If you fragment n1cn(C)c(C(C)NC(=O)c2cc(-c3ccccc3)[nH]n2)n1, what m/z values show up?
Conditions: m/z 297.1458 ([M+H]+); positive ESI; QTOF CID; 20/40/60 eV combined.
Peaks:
(297.1463 388);(214.0981 144);(171.0558 1000);(127.0984 56);(116.0500 207)
(115.0549 107);(110.0720 183);(89.0394 26);(84.0562 233)
Ion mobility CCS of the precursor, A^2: 174.3
